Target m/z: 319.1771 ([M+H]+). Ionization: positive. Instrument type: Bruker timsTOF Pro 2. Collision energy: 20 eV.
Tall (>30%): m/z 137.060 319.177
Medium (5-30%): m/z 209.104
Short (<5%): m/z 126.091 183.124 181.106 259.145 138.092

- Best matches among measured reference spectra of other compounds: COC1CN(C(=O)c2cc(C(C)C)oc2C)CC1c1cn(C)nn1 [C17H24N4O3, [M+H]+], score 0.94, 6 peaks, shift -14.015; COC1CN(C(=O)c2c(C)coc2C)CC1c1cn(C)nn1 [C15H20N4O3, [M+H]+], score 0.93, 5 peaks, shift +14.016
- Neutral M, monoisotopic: 318.1692
- Which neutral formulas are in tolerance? C16H22N4O3 (+2.0 ppm), C15H27ClN2O3 (-3.8 ppm), C16H22F4N2 (-6.6 ppm), C16H25ClF2N2 (+7.5 ppm); 23 CHNOPSFCl formulas within 10 ppm
- Molecular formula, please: C16H22N4O3
- Which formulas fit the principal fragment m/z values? 209.104 C9H13N4O2+; 137.060 C8H9O2+; 126.091 C7H12NO+
- SMILES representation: CCCc1occc1C(=O)N1CC(OC)C(c2cn(C)nn2)C1
